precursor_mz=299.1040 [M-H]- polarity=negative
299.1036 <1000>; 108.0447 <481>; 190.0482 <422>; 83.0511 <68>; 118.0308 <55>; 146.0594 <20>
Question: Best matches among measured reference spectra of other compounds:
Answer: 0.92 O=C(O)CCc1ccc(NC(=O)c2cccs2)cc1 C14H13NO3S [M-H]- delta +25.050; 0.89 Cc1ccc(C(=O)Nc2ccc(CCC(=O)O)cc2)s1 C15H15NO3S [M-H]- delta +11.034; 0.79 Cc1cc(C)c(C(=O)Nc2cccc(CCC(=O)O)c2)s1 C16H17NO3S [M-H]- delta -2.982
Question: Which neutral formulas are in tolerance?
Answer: C16H22ClFS (-0.7 ppm), C16H16N2O4 (+0.9 ppm), C10H22Cl2N4O2 (-2.3 ppm), C9H13FN8O3 (+6.0 ppm), C16H16F4O (-8.2 ppm); 43 CHNOPSFCl formulas within 10 ppm
Question: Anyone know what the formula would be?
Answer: C16H16N2O4
Question: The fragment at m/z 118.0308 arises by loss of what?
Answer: C9H11NO3
Question: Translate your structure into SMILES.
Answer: O=C(O)CCc1ccc(NC(=O)c2cc(C3CC3)on2)cc1
Question: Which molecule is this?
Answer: 3-[4-(5-cyclopropyl-1,2-oxazole-3-amido)phenyl]propanoic acid
Question: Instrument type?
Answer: Bruker timsTOF Pro 2
Question: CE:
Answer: 20 eV
Question: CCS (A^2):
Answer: 168.5
